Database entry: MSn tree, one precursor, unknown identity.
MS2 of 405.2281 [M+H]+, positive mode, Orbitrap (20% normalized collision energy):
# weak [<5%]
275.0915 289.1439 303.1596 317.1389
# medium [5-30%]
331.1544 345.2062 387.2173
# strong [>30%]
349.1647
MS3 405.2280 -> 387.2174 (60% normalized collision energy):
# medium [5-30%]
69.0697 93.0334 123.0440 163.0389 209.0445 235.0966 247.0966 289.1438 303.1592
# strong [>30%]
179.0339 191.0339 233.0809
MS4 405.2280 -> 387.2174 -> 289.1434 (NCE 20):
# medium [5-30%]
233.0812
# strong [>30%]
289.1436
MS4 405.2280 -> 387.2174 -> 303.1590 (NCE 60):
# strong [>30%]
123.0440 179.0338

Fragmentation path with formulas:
C23H33O6+ -(H2O)-> C23H31O5+ -(C6H10O)-> C17H21O4+
C23H33O6+ -(H2O)-> C23H31O5+ -(C5H8O)-> C18H23O4+
{"formula": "C23H32O6", "class": "Organoheterocyclic compounds > Benzopyrans > 1-benzopyrans", "smiles": "CCCC(CC(=O)O)c1c(OC)c(CC=C(C)C)c(O)c2c1OC(C)C(C)C2=O"}
